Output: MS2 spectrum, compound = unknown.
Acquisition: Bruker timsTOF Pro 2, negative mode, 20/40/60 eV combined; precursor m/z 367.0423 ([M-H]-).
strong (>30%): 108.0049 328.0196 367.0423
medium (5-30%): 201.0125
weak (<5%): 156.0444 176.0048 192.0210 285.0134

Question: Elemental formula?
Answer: C18H13ClN4OS
Question: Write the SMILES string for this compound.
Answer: C#CCSc1cccc(C(=O)Nc2ccn(-c3ncccc3Cl)n2)c1
